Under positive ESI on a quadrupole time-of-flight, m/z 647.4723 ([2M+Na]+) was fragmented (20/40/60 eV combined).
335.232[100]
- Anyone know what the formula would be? C17H32N2O3
- Annotate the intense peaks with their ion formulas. 335.232 C17H32N2NaO3+
